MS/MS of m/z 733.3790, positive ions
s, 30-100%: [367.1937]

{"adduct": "[2M+H]+", "formula": "C21H23FN4O", "rdbe": "12", "instrument": "Bruker timsTOF Pro 2", "collision_energy": "20 eV", "ccs": "270.6"}
